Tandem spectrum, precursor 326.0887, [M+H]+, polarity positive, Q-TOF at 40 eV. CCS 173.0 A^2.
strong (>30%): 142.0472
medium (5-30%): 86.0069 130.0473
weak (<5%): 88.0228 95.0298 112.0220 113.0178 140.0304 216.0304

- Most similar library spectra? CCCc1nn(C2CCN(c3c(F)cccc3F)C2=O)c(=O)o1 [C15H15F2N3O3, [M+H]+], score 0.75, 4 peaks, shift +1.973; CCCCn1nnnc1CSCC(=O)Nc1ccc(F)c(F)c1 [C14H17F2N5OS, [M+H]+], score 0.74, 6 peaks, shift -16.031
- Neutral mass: 325.0809
- Determine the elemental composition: C13H13F2N5OS
- Determine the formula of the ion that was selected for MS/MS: C13H14F2N5OS+
- Identify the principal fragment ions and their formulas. 142.0472 C7H6F2N+; 140.0304 C7H4F2N+; 130.0473 C6H6F2N+; 88.0228 C3H6NS+
- Which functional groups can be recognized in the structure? amide; thioether; benzene ring; aryl fluoride
- SMILES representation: O=C(CSCc1nnnn1C1CC1)Nc1ccc(F)cc1F
